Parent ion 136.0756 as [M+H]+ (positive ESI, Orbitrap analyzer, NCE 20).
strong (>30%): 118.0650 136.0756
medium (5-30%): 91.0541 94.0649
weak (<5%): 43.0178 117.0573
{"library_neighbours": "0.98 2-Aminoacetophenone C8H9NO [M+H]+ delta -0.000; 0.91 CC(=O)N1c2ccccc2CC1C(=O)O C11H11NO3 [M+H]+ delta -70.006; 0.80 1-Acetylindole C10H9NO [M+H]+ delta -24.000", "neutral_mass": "135.0684", "candidate_formulas": "C8H9NO (-0.7 ppm)", "formula": "C8H9NO", "fragments": "118.0650 C8H8N+, 94.0649 C6H8N+, 91.0541 C7H7+", "rdbe": "5", "class": "Carbonyl compounds", "name": "2'-Aminoacetophenone", "smiles": "CC(=O)c1ccccc1N", "reported_from": "Vitis vinifera, Castanopsis cuspidata"}
